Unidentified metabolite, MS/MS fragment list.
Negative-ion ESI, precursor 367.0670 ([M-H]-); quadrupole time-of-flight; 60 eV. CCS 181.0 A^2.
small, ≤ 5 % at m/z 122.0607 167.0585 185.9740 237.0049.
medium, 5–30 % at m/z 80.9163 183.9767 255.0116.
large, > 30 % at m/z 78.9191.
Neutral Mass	368.0736
Precursor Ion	C16H20BrN2O3-
Fragments	255.0116 C10H12BrN2O-; 183.9767 C7H7BrN-; 78.9191 Br-
Diagnostic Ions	78.9191 = bromide
Formula	C16H21BrN2O3
Rdbe	7
Groups	amide; benzene ring; aryl bromide
Name	N-(4-bromo-2-methylphenyl)-2-[N-methyl-1-(oxan-4-yl)formamido]acetamide
Smiles	Cc1cc(Br)ccc1NC(=O)CN(C)C(=O)C1CCOCC1
